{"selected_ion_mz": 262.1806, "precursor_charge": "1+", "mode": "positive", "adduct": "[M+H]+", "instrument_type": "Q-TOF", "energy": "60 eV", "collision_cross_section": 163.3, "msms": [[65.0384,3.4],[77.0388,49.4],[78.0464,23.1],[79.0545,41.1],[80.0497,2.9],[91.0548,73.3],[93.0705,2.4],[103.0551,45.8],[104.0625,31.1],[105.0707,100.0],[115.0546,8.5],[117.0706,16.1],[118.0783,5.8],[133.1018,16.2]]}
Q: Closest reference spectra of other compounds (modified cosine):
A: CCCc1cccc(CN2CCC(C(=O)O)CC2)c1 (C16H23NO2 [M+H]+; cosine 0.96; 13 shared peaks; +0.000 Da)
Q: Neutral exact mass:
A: 261.1729
Q: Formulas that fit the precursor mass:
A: C16H23NO2 (+1.7 ppm), C11H24ClN5 (+5.0 ppm), C9H20FN7O (+7.6 ppm); 5 CHNOPSFCl formulas within 10 ppm
Q: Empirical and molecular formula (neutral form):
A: C16H23NO2
Q: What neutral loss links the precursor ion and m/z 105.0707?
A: C8H15NO2
Q: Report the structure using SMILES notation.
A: CCCc1cccc(CN2CC(C(C)C(=O)O)C2)c1
Q: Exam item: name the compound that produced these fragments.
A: 2-{1-[(3-propylphenyl)methyl]azetidin-3-yl}propanoic acid
